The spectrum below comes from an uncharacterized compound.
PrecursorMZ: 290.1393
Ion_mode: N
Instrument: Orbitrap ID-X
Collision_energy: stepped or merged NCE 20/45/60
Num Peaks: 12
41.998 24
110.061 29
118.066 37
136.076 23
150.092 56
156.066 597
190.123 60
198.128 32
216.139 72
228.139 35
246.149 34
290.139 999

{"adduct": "[M-H]-", "formula": "C16H21NO4", "smiles": "O=C(O)C1CC2OCCC2N1C(=O)C1CC2C=CC1CC2"}
